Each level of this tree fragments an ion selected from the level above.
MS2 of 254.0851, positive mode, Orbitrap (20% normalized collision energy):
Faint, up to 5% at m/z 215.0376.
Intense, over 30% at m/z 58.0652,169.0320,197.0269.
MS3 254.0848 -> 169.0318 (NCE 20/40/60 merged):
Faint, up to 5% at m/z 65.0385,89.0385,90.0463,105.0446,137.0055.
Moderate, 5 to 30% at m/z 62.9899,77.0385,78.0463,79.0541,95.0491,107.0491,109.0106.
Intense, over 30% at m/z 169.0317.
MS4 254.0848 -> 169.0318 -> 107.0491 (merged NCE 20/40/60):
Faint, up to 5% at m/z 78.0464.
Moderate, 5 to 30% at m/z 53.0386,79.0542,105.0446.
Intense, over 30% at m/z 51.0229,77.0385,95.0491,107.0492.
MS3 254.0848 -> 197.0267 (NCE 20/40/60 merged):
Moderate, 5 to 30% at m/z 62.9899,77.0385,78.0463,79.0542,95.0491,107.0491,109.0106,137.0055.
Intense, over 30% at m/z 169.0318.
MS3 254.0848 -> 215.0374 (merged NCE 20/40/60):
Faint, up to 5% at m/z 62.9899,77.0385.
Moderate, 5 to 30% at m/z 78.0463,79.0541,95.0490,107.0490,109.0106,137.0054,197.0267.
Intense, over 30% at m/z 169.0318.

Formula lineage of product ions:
C12H16NO3S+ -(C4H7NO)-> C8H9O2S+ -(CH2OS)-> C7H7O+
C12H16NO3S+ -(C3H7N)-> C9H9O3S+
Question: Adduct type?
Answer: [M+H]+
Question: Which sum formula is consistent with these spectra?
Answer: C12H15NO3S
Question: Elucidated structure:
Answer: CS(=O)(=O)c1ccccc1CC(=O)NC1CC1
